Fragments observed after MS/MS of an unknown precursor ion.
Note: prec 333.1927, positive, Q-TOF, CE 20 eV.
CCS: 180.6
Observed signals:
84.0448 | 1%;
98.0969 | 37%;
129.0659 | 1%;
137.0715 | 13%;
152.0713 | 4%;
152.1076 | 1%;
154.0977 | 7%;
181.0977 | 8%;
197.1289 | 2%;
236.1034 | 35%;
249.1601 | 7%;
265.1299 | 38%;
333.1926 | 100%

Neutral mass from [M+H]+: 333.1927 - 1.0073 = 332.1854 Da.
Q: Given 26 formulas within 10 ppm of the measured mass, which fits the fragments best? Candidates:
C10H24N10OS -0.3 ppm, 100%
C17H24N4O3 +1.8 ppm, 100%
C12H25ClN8O +4.3 ppm, 100%
C11H25N8O2P +4.9 ppm, 100%
C13H20N10O +9.8 ppm, 100%
Same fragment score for C17H24N4O3 and C13H20N10O; reported formula C17H24N4O3 (error +1.8 ppm, RDBE 8).
Breaking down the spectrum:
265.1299 C12H17N4O3+, loss of C5H8
249.1601 C14H21N2O2+, loss of C3H4N2O
236.1034 C11H14N3O3+, loss of C6H11N
181.0977 C9H13N2O2+, loss of C8H12N2O
154.0977 C7H12N3O+, loss of C10H13NO2
137.0715 C7H9N2O+, loss of C10H16N2O2
98.0969 C6H12N+, loss of C11H13N3O3
Pieces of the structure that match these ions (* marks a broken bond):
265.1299 *N1CC(C(=O)NC2(c3noc(C)n3)CCC2)CC1=O
249.1601 *C1(NC(=O)C2CC(=O)N(C3CCCC3)C2)CCC1
236.1034 *C(=O)CC(*)C(=O)NC1(c2noc(C)n2)CCC1
181.0977 *N1CC(C(=O)NC2(*)CCC2)CC1=O
The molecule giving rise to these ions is Cc1nc(C2(NC(=O)C3CC(=O)N(C4CCCC4)C3)CCC2)no1 (C17H24N4O3).
